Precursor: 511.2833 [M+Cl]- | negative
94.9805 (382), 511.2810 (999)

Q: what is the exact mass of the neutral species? 476.3138
Formulas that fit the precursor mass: C28H44O6 (+0.2 ppm), C21H41F5N4O2 (-2.2 ppm), C27H39F3N4 (+2.6 ppm); 34 CHNOPSFCl formulas within 5 ppm
Neutral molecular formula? C28H44O6
MS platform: Orbitrap ID-X
CE: merged NCE 20/30/60
